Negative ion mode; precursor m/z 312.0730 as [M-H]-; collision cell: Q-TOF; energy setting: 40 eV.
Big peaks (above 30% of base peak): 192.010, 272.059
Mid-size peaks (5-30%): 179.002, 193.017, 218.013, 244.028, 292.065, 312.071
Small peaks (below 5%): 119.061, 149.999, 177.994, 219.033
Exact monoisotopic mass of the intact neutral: 313.0793. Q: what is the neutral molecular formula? C14H14ClF2N3O. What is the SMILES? O=c1[nH]c(CN2CCCC2C(F)F)nc2ccc(Cl)cc12.
